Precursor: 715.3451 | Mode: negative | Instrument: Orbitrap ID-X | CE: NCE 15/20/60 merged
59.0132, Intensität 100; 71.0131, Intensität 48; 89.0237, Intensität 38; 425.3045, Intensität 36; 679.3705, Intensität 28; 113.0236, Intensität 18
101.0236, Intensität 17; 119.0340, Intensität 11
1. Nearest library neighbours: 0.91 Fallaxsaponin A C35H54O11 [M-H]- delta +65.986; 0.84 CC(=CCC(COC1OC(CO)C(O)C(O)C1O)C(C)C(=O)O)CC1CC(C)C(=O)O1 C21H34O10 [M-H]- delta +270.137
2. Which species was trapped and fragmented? [M+Cl]-
3. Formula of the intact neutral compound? C36H56O12
4. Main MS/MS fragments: 113.0236 C5H5O3-; 101.0236 C4H5O3-; 89.0237 C3H5O3-; 71.0131 C3H3O2-; 59.0132 C2H3O2-
5. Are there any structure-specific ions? 113.0236 = hexuronic-acid or hexose ring fragment; 59.0132 = acetate or sugar cross-ring ion
6. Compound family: Lipids and lipid-like molecules / Prenol lipids
7. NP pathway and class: Terpenoids > Triterpenoids
8. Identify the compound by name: Tenuifolin
9. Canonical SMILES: C12=CCC3C4(C)CC(O)C(OC5OC(CO)C(O)C(O)C5O)C(C)(C(=O)O)C4CCC3(C)C1(CO)CCC1(C(=O)O)CCC(C)(C)CC21
